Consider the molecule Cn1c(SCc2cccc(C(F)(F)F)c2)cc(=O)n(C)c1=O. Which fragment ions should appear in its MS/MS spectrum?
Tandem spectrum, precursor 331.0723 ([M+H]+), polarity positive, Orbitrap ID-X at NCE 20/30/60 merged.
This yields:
**short [≤ 5 %]** 82.029,222.073,234.038,254.045,307.075
**medium [5–30 %]** 109.044,140.043,141.051
**tall [> 30 %]** 159.042,311.066,331.072
